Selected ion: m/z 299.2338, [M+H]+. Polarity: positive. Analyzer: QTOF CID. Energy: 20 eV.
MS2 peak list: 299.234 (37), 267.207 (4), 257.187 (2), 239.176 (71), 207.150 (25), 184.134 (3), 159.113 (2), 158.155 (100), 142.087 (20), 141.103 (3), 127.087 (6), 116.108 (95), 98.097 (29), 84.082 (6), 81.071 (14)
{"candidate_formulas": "C16H30N2O3 (+3.0 ppm), C14H27FN6 (-5.4 ppm), C11H28F2N6O (-9.2 ppm); 5 CHNOPSFCl formulas within 10 ppm", "formula": "C16H30N2O3", "fragments": "239.176 C13H23N2O2+; 207.150 C12H19N2O+; 158.155 C9H20NO+; 116.108 C6H14NO+; 98.097 C6H12N+", "smiles": "COC1CCC(NC(=O)NC2CCC(OC(C)C)CC2)C1"}
